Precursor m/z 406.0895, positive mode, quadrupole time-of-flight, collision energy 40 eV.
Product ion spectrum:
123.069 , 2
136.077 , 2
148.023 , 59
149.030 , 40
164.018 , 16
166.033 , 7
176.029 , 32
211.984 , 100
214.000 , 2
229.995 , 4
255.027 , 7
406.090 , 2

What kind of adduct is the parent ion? [M+H]+
Computed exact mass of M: 405.0817
State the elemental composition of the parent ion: C18H20N3O4S2+
Fragment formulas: 211.984 C8H6NO2S2+; 149.030 C8H7NS+; 148.023 C8H6NS+
Note: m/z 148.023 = C8H6NS+
Assign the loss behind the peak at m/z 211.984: C10H14N2O2
From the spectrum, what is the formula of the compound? C18H19N3O4S2
Number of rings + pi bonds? 11
List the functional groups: amide, methoxy, sulfonamide, benzene ring, thiazole
Compound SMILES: COc1ccc(NC(=O)CN(C)S(=O)(=O)c2ccc3nc(C)sc3c2)cc1
